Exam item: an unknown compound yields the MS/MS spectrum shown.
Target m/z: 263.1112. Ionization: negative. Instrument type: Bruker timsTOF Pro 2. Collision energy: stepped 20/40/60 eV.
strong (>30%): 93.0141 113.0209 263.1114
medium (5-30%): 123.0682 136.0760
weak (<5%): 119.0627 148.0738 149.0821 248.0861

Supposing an [M-H]- ion, M works out to 263.1112 + 1.0073 = 264.1185 Da.
Formula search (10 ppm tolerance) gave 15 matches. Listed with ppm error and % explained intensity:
C13H14F2N4 -0.7 ppm, 100%
C10H15F3N4O -5.0 ppm, 98%
C8H17FN6OS +6.1 ppm, 100%
Result: C13H14F2N4 (-0.7 ppm, RDBE 8). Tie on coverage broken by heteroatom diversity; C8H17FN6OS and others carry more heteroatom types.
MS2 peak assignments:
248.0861 C12H10F2N4-, loss of a methyl radical (CH3)
136.0760 C6H8N4-, loss of C7H5F2
123.0682 C5H7N4-, loss of C8H6F2
113.0209 C6H3F2-, loss of C7H10N4
93.0141 C6H2F-, loss of C7H11FN4
The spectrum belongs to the C13H14F2N4 compound Cn1c(NCc2ccc(F)c(F)c2)nnc1C1CC1.
